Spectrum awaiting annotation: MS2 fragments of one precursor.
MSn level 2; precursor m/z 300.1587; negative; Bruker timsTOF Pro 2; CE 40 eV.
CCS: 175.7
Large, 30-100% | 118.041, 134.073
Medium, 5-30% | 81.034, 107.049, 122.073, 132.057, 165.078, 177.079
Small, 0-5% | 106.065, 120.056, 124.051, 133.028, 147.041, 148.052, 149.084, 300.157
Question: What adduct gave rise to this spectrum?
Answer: [M-H]-
Question: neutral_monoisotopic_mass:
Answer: 301.1651
Question: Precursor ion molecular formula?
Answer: C14H18N7O-
Question: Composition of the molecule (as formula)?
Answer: C14H19N7O
Question: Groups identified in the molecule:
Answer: amide, aniline nitrogen, piperidine, pyrimidine
Question: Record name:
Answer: N,4-dimethyl-6-[2-(1H-1,2,4-triazol-3-yl)piperidine-1-carbonyl]pyrimidin-2-amine
Question: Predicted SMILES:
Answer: CNc1nc(C)cc(C(=O)N2CCCCC2c2nc[nH]n2)n1
